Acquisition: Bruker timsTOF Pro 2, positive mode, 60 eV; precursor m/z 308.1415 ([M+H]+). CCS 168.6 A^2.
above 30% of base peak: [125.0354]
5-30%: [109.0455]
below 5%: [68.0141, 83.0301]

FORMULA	C15H18FN3O3
PRECURSOR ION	C15H19FN3O3+
GROUPS	amide, alcohol, benzene ring, pyrazole, aryl fluoride
NAME	N-{2-[(2-fluorophenyl)methyl]-1-hydroxypropan-2-yl}-5-hydroxy-1-methyl-1H-pyrazole-3-carboxamide
SMILES	C(O)C(C)(Cc1ccccc1F)NC(=O)c1cc(O)n(C)n1
